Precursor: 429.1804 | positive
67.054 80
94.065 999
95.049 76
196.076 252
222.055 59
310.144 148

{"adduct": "[M+H]+", "neutral_mass": "428.1736", "candidate_formulas": "C26H24N2O4 (-1.1 ppm), C21H27F3N2O2S (-3.3 ppm), C19H29N2O7P (+4.4 ppm); 85 CHNOPSFCl formulas within 5 ppm", "formula": "C26H24N2O4", "fragments": "310.144 C19H20NO3+; 196.076 C13H10NO+; 94.065 C6H8N+", "smiles": "O=C(O)C1CCCC1C(=O)c1ccc(-c2ccc(NC(=O)Nc3ccccc3)cc2)cc1", "instrument": "Orbitrap ID-X", "collision_energy": "NCE 45%"}
